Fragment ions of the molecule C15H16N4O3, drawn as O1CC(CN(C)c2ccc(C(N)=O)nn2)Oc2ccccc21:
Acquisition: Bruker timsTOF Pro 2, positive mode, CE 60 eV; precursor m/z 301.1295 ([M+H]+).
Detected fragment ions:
strong (>30%): 77.039 [C6H5+] 79.030 [C4H3N2+] 91.055 [C7H7+] 93.045 [C5H5N2+] 105.045 [C6H5N2+] 108.056 [C5H6N3+] 121.029 [C7H5O2+] 134.072 [C7H8N3+] 177.078 [C8H9N4O+]
medium (5-30%): 80.050 81.034 [C5H5O+] 107.061 [C6H7N2+] 109.029 [C6H5O2+] 136.051 [C6H6N3O+] 148.087 [C8H10N3+] 151.062 [C6H7N4O+]
Collision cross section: 165.5
